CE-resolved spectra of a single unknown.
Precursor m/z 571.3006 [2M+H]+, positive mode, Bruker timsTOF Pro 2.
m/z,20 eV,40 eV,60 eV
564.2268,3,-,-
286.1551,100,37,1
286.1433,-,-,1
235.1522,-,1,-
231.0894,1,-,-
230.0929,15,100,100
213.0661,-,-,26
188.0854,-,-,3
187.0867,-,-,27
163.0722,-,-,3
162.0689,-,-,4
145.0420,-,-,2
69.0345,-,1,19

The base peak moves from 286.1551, C16H20N3O2+, at the lowest energy to 230.0929, C12H12N3O2+, at the highest.
Fragments: 286.1551 C16H20N3O2+, 230.0929 C12H12N3O2+, 213.0661 C12H9N2O2+, 187.0867 C11H11N2O+, 69.0345 C4H5O+
Formula: C16H19N3O2
Smiles: CC(C)(C)NC(=O)c1cccc(-c2noc(C3CC3)n2)c1
Name: N-tert-butyl-3-(5-cyclopropyl-1,2,4-oxadiazol-3-yl)benzamide
